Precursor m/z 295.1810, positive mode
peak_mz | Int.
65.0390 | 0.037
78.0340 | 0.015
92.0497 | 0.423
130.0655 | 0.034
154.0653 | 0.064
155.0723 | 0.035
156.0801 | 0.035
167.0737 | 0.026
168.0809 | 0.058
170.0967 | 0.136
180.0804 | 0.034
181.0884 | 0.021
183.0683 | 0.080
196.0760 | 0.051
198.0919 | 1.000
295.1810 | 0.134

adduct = [M+H]+
neutral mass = 294.1732
candidate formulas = C19H22N2O (+1.7 ppm), C9H20F2N8O (+3.1 ppm), C12H19FN8 (+7.0 ppm), C13H27ClN2O3 (+9.2 ppm), C16H26N2OS (-9.7 ppm); 16 CHNOPSFCl formulas within 10 ppm
formula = C19H22N2O
groups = secondary amine; benzene ring; pyridine
smiles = c1ccc(COc2ccccc2CNC2C3CCCC32)nc1
instrument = Bruker timsTOF Pro 2
collision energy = 20/40/60 eV combined
ccs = 168.2
